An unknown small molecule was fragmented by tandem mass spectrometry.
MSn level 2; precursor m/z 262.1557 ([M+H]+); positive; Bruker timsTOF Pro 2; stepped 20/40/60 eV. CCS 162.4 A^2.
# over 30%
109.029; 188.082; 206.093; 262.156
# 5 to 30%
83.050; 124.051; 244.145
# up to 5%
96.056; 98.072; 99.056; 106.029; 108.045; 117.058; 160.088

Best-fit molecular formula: C14H19N3O2. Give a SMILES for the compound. CCC(C)n1nc(NC(=O)c2ccoc2C)cc1C. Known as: N-[1-(butan-2-yl)-5-methyl-1H-pyrazol-3-yl]-2-methylfuran-3-carboxamide.
